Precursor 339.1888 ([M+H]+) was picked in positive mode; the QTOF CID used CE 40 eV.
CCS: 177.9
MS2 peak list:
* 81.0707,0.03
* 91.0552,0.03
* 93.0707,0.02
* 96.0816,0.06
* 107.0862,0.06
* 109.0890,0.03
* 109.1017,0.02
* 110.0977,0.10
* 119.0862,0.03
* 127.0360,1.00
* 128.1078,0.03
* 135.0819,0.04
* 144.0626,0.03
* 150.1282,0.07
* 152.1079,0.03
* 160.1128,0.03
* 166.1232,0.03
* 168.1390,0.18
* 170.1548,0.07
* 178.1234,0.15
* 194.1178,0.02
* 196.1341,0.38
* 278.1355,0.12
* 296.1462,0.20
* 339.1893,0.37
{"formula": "C18H24F2N2O2", "smiles": "CN1CCC(C2OCCC2C(=O)NCc2ccc(F)cc2F)CC1"}
